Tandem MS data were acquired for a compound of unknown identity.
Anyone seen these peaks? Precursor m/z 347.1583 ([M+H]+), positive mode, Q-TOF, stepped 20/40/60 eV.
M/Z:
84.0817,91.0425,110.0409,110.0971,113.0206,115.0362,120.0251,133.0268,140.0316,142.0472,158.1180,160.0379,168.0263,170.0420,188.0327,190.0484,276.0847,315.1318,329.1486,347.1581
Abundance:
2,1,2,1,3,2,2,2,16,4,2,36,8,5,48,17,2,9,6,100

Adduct [M+H]+ -> M = 347.1583 - 1.0073 = 346.1510 Da
Taking C16H21F3N2O3 from the 65 candidates at 10 ppm (+1.7 ppm error, RDBE 6).
Subformula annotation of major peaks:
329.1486 C16H20F3N2O2+, loss of water (H2O)
315.1318 C15H18F3N2O2+, loss of methanol (CH4O)
190.0484 C8H7F3NO+, loss of C8H15NO2
188.0327 C8H5F3NO+, loss of C8H17NO2
160.0379 C7H5F3N+, loss of C9H17NO3
Rough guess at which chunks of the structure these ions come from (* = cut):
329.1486 *C(COC)CN(CC(*)(C)C)C(=O)c1ccc(C(F)(F)F)nc1C
315.1318 *CC1CN(C(=O)c2ccc(C(F)(F)F)nc2C)CC(C)(C)O1
190.0484 *C(=O)c1ccc(C(F)(F)F)nc1C
188.0327 *C(=O)c1ccc(C(F)(F)F)nc1C
The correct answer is 6-(methoxymethyl)-2,2-dimethyl-4-[2-methyl-6-(trifluoromethyl)pyridine-3-carbonyl]morpholine, C16H21F3N2O3, SMILES COCC1CN(C(=O)c2ccc(C(F)(F)F)nc2C)CC(C)(C)O1.
